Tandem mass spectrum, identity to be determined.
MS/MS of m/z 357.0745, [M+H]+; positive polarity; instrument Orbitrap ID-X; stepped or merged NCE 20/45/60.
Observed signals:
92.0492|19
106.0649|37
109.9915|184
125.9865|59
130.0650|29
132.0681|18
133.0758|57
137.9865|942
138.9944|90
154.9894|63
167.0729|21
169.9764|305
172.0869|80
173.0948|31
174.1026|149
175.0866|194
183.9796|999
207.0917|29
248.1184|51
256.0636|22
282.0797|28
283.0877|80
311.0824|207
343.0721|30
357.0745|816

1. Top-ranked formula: C17H13ClN4O3
2. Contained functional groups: amide; nitro; benzene ring; pyrazole; aryl chloride
3. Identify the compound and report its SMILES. Cc1cc(NC(=O)c2cc([N+](=O)[O-])ccc2Cl)n(-c2ccccc2)n1
